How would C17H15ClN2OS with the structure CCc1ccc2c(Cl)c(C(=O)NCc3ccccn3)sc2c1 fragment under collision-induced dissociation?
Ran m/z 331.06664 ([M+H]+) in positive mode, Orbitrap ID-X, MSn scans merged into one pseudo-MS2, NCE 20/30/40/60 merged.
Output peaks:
[115.05421]=11
[145.01061]=16 C9H5S+
[160.03412]=8 C10H8S+
[179.97956]=31 C9H5ClS+
[195.00303]=32 C10H8ClS+
[222.99804]=100 C11H8ClOS+
[313.05607]=10 C17H14ClN2S+
[331.06631]=43 C17H16ClN2OS+
